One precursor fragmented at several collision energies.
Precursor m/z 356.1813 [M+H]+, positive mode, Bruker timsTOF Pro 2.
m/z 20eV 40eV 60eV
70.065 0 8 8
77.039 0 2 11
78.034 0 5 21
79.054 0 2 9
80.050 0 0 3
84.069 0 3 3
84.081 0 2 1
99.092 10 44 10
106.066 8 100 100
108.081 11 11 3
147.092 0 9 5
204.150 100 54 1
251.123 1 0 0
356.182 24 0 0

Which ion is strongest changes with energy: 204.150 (C12H18N3+) at the low end, 106.066 (C7H8N+) at the high end.
formula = C15H20F3N7
smiles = CC(c1cccnc1)N1CCN(Cc2nnnn2CC(F)(F)F)CC1
